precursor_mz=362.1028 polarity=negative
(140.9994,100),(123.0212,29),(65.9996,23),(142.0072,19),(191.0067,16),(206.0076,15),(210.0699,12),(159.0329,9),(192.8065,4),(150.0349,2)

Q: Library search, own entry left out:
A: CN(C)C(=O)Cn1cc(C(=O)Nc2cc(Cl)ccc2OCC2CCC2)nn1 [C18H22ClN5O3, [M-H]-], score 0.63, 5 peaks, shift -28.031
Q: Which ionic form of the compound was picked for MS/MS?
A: [M-H]-
Q: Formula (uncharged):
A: C16H18ClN5O3
Q: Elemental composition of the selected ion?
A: C16H17ClN5O3-
Q: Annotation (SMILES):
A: NC(=O)Cn1cc(C(=O)Nc2cc(Cl)ccc2OCC2CCC2)nn1
Q: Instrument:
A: Bruker timsTOF Pro 2
Q: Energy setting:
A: 40 eV
Q: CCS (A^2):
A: 201.4
